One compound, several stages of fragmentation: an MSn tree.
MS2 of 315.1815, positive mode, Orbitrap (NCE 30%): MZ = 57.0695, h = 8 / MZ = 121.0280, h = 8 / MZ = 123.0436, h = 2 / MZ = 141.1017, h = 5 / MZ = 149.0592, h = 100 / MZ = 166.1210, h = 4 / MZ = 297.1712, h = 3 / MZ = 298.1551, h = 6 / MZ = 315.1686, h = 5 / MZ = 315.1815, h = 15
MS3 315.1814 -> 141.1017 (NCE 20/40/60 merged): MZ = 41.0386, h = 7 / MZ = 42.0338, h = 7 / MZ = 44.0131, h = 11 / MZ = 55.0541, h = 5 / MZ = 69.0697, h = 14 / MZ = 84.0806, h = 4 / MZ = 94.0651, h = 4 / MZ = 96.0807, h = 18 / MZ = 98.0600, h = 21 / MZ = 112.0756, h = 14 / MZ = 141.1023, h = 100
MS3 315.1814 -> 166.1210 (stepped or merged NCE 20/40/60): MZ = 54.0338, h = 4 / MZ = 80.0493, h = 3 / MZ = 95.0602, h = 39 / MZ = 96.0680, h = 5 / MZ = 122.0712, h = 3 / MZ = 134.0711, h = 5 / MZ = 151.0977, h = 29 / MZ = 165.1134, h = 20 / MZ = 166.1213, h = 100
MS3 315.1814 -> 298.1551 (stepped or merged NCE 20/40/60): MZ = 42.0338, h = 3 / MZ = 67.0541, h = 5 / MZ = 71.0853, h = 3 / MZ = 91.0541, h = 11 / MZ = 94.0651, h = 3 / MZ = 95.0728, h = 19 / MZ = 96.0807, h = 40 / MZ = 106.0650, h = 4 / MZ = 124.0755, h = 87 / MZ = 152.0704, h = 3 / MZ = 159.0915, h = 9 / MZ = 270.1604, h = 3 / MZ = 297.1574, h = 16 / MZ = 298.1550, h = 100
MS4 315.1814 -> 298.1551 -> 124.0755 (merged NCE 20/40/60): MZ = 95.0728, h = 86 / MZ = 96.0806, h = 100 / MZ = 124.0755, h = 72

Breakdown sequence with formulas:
C17H23N4O2+ -(C9H9O2)-> C8H14N4+
C17H23N4O2+ -(H3N)-> C17H20N3O2+ -(C10H10N2O)-> C7H10NO+
Precursor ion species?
[M+H]+
So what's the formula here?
C17H22N4O2
Candidate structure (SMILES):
CCOc1ccc(C(=O)NCc2cc(C)nc(N(C)C)n2)cc1
